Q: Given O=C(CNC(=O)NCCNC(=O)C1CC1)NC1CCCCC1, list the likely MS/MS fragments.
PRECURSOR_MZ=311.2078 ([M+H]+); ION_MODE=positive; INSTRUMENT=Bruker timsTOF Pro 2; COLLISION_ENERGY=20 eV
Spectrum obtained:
TALL [> 30 %] | 157.1344
MEDIUM [5–30 %] | 112.0762; 129.1029; 155.0825; 212.1035
SHORT [≤ 5 %] | 69.0341; 100.1127; 183.1132; 184.1086; 311.2084
Collision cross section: 183.7
